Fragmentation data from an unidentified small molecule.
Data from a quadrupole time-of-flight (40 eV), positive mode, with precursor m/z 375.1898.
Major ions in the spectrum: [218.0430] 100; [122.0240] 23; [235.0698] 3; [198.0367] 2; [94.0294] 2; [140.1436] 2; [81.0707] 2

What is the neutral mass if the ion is [M+H]+? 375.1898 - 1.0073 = 374.1825 Da.
Candidate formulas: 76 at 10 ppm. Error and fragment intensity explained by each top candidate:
C13H23FN8O4 -0.3 ppm, 100%
C18H25F3N2O3 +2.1 ppm, 100%
C16H22N8O3 +2.8 ppm, 100%
Fragment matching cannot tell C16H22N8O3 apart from C18H25F3N2O3; the correct formula is C18H25F3N2O3 (+2.1 ppm, RDBE 6).
Annotated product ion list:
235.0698 C9H10F3N2O2+, loss of C9H16O
218.0430 C9H7F3NO2+, loss of C9H19NO
122.0240 C6H4NO2+, loss of C12H22F3NO
We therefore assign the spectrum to CC(Oc1ncccc1C(=O)NCC1(CCO)CCCCC1)C(F)(F)F, a compound of formula C18H25F3N2O3.
